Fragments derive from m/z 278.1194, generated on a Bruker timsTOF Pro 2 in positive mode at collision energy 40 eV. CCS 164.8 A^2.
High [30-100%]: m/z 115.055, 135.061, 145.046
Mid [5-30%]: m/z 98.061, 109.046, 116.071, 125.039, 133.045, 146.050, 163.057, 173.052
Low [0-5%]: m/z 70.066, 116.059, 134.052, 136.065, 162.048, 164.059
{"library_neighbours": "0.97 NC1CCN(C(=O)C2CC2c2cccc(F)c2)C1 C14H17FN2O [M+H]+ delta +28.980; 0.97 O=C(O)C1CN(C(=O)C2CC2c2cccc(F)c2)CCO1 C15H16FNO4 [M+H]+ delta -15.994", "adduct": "[M+H]+", "formula": "C15H16FNO3", "diagnostic_ions": "109.046 = fluorobenzyl", "smiles": "O=C(O)C1CCN(C(=O)C2CC2c2cccc(F)c2)C1", "name": "1-[2-(3-fluorophenyl)cyclopropanecarbonyl]pyrrolidine-3-carboxylic acid"}
